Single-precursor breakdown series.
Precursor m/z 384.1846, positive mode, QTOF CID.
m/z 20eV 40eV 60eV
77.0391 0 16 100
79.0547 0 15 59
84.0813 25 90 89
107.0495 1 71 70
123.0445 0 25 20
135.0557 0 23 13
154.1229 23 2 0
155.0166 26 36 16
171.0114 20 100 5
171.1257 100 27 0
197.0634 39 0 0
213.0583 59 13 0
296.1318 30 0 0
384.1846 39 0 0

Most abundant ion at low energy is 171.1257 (C9H17NO2+); at high energy it is 77.0391 (C6H5+).
Give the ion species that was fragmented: [M+H]+
Major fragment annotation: 296.1318 C15H22NO3S+; 213.0583 C10H13O3S+; 197.0634 C10H13O2S+; 171.1257 C9H17NO2+; 171.0114 C7H7O3S+; 155.0166 C7H7O2S+; 154.1229 C9H16NO+; 123.0445 C7H7O2+
Top-ranked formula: C19H29NO5S
Best-matching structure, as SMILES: Cc1cc(S(=O)(=O)N2CC(C)(C)OC3(CCOC3)C2)ccc1OC(C)C
